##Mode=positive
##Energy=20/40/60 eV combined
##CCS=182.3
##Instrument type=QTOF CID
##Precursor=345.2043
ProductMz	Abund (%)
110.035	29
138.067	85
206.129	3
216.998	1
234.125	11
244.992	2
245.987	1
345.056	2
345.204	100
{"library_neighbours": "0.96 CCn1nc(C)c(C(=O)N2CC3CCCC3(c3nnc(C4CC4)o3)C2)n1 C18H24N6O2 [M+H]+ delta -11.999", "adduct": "[M+H]+", "neutral_mass": "344.1961", "candidate_formulas": "C17H24N6O2 (+2.8 ppm), C12H24F4N6O (+6.5 ppm), C16H28N2O6 (+6.6 ppm), C16H31F3O2S (-7.7 ppm), C10H29FN8S2 (+8.6 ppm); 38 CHNOPSFCl formulas within 10 ppm", "formula": "C17H24N6O2", "smiles": "CCc1nnc(C23CCCC2CN(C(=O)c2nn(CC)nc2C)C3)o1"}
